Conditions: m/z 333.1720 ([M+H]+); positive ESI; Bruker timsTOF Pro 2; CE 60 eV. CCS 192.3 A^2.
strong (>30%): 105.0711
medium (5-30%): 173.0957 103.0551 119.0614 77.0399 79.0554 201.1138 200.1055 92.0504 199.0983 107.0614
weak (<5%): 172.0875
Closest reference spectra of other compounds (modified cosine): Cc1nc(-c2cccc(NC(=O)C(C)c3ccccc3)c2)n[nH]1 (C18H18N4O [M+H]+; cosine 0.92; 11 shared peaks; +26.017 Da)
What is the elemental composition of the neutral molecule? C20H20N4O
Precursor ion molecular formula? C20H21N4O+
Annotate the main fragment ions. 201.1138 C11H13N4+; 105.0711 C8H9+; 103.0551 C8H7+; 79.0554 C6H7+; 77.0399 C6H5+
What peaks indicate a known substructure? 77.0399 = phenyl
Predicted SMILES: CC(C(=O)Nc1cccc(-c2nc(C3CC3)n[nH]2)c1)c1ccccc1
Substance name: (2S)-N-[3-(3-cyclopropyl-1H-1,2,4-triazol-5-yl)phenyl]-2-phenylpropanamide
